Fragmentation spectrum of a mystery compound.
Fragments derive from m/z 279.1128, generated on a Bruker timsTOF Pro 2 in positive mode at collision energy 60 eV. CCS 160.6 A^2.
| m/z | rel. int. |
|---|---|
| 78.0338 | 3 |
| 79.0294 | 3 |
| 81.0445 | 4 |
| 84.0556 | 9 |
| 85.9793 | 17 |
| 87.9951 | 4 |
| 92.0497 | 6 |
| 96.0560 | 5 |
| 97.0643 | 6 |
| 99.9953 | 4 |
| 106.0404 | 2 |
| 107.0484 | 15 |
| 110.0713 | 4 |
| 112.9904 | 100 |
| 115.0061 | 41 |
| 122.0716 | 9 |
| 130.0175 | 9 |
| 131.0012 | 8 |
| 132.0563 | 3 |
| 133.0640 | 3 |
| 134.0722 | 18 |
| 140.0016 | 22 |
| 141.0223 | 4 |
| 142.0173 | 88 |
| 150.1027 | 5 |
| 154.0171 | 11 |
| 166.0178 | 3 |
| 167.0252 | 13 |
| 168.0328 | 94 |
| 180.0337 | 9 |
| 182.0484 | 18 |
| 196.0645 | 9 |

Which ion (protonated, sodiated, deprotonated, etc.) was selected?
[M+H]+
What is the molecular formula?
C12H15ClN6
Compound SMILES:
Cc1nc(C2CCCCN2c2ncc(Cl)cn2)n[nH]1
Identify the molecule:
5-chloro-2-[2-(5-methyl-1H-1,2,4-triazol-3-yl)piperidin-1-yl]pyrimidine
